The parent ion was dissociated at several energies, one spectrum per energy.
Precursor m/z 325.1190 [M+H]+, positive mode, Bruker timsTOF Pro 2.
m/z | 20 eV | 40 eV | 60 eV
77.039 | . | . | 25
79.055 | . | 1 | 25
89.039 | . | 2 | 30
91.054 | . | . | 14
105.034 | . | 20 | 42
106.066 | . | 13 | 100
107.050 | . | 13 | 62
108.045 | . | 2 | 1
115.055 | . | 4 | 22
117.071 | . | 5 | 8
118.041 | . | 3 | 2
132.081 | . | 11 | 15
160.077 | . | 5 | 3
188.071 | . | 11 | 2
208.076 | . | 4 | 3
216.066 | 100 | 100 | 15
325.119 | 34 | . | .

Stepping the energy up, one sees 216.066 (C12H10NO3+) lose its lead to 106.066 (C7H8N+).
FRAGMENTS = 216.066 C12H10NO3+, 188.071 C11H10NO2+, 132.081 C9H10N+, 107.050 C7H7O+, 106.066 C7H8N+, 105.034 C7H5O+, 91.054 C7H7+, 89.039 C7H5+
FORMULA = C18H16N2O4
SMILES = O=C(Nc1ccccc1O)c1ccc(CN2C(=O)CCC2=O)cc1
